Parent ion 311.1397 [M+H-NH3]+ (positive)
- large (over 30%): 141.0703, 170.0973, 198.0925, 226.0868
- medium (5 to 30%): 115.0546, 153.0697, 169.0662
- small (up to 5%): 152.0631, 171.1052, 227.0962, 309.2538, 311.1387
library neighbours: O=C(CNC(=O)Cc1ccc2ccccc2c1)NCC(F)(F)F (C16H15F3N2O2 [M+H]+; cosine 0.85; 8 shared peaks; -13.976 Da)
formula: C18H21N3O3
smiles: c12ccccc1cccc2CC(=O)NCC(=O)N(CC)CC(N)=O
instrument: Bruker timsTOF Pro 2
collision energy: stepped 20/40/60 eV
ccs: 170.1
